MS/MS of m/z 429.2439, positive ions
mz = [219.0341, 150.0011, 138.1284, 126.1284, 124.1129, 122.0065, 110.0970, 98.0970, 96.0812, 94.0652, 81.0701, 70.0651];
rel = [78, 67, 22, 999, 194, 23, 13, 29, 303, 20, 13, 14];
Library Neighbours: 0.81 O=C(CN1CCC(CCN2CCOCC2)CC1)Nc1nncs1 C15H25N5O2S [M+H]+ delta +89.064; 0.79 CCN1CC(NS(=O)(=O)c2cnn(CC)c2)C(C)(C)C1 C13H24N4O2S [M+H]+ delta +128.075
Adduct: [M+H]+
Neutral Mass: 428.2358
Formula: C22H32N6OS
Fragments: 219.0341 C9H7N4OS+; 126.1284 C8H16N+; 124.1129 C8H14N+; 96.0812 C6H10N+
Rdbe: 10
Smiles: CCN(CCC1CCN(Cc2nnc3n(C)c(=O)c4sccc4n23)CC1)CC1CC1
Instrument: Bruker timsTOF Pro 2
Collision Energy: 60 eV
Ccs: 202.4
